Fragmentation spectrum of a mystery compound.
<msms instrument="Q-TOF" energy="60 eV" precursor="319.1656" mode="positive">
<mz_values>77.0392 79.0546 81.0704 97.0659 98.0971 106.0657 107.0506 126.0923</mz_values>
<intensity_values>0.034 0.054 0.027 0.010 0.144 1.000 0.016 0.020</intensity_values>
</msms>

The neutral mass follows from [M+H]+ as 319.1656 - 1.0073 = 318.1583 Da.
Elemental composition C17H22N2O4 (+1.2 ppm, RDBE 8), picked from 33 formulas within 10 ppm.
Explained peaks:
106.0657 C7H8N+, loss of C10H15NO4
98.0971 C6H12N+, loss of C11H11NO4
79.0546 C6H7+, loss of C11H16N2O4
77.0392 C6H5+, loss of C11H18N2O4; phenyl
Substructure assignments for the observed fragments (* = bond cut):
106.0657 *Cc1ccc(N*)cc1
98.0971 *C1CCC(C)N(*)C1
79.0546 *c1ccc(*)cc1
77.0392 *c1ccc(*)cc1
Record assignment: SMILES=CC(=O)Nc1ccc(CC(=O)N2CC(C(=O)O)CCC2C)cc1; formula=C17H22N2O4
